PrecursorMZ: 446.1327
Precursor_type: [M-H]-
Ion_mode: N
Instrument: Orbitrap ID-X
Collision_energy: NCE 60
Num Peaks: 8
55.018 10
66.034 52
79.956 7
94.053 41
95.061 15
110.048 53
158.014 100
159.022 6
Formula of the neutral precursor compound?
C20H25N5O3S2
Molecular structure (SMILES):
Cc1n[nH]c(C)c1S(=O)(=O)N1CCN(C(=O)CC(c2ccsc2)n2cccc2)CC1
State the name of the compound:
EiM08-39276
